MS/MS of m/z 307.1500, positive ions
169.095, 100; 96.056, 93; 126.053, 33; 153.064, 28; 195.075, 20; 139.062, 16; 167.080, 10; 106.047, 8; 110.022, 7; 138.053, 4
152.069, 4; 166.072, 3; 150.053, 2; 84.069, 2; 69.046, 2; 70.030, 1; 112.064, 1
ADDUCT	[M+H]+
NEUTRAL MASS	306.1416
FORMULA	C11H17F3N6O
FRAGMENTS	169.095 C6H12F3N2+; 153.064 C5H8F3N2+; 126.053 C4H7F3N+
SMILES	Cn1cnc(CNC(=O)N2CCN(CC(F)(F)F)CC2)n1
INSTRUMENT	Bruker timsTOF Pro 2
COLLISION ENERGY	40 eV
CCS	168.9
